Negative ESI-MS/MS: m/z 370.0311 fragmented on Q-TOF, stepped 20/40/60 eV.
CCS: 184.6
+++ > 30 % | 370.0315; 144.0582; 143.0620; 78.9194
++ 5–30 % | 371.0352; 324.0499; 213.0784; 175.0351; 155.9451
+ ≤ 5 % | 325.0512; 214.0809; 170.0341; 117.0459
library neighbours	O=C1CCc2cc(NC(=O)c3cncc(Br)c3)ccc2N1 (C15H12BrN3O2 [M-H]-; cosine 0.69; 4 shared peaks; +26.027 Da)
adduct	[M-H]-
formula	C16H14BrN5O
smiles	c1cc(-n2cncn2)ccc1C(C)NC(=O)c1cncc(Br)c1
